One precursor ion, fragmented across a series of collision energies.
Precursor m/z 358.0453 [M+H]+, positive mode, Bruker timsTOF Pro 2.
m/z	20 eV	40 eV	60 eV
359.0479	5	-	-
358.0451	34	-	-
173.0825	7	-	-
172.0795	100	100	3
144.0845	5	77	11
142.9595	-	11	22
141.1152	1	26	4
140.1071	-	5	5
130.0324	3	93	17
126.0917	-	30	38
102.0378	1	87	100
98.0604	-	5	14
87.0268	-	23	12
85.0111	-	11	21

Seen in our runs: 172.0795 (C8H14NOS+) tops the low-energy scan, 102.0378 (C4H8NS+) tops the high-energy scan.
{"fragments": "172.0795 C8H14NOS+; 144.0845 C7H14NS+; 141.1152 C8H15NO+; 130.0324 C5H8NOS+; 126.0917 C7H12NO+; 102.0378 C4H8NS+; 98.0604 C5H8NO+; 87.0268 C4H7S+", "formula": "C14H16ClN3O2S2", "smiles": "CC(C)N1CCCC(Sc2nnc(-c3ccc(Cl)s3)o2)C1=O"}
